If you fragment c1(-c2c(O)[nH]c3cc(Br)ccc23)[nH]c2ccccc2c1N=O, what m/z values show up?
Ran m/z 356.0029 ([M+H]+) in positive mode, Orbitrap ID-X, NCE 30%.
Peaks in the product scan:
259.0745 9
260.0824 100
277.0856 12
311.0067 3
337.9933 6
339.0007 11
356.0038 5
